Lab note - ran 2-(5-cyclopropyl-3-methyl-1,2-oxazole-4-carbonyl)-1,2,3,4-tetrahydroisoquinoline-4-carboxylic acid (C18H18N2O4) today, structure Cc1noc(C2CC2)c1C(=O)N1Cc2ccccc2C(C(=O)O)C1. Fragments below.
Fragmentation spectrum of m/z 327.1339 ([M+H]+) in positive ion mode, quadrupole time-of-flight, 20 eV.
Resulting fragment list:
- Large: 150.0553
- Medium: 132.0813, 327.1349, 281.1285
- Small: 122.0601
CCS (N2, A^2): 173.9
